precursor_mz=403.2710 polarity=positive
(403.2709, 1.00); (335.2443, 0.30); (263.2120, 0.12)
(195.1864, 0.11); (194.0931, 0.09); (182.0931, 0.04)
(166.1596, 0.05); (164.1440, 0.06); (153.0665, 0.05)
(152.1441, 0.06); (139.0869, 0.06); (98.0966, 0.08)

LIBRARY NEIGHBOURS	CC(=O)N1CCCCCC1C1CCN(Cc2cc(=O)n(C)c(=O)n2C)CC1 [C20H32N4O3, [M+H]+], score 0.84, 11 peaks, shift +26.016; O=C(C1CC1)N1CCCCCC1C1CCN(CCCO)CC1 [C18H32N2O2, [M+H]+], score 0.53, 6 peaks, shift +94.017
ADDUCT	[M+H]+
CANDIDATE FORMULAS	C22H34N4O3 (+1.6 ppm), C22H34F4N2 (-5.2 ppm), C22H39FO3S (+8.3 ppm), C27H34N2O (-8.4 ppm), C14H35FN6O6 (+8.7 ppm); 34 CHNOPSFCl formulas within 10 ppm
FORMULA	C22H34N4O3
PRECURSOR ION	C22H35N4O3+
FRAGMENTS	335.2443 C18H31N4O2+; 263.2120 C16H27N2O+; 195.1864 C12H23N2+; 194.0931 C9H12N3O2+; 98.0966 C6H12N+
RDBE	8
GROUPS	amide, tertiary amine, piperidine, pyrimidine
SMILES	C1CCC(C2CCN(Cc3cc(=O)n(C)c(=O)n3C)CC2)N(C(=O)C2CC2)CC1
INSTRUMENT	Bruker timsTOF Pro 2
COLLISION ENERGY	20/40/60 eV combined
CCS	195.1
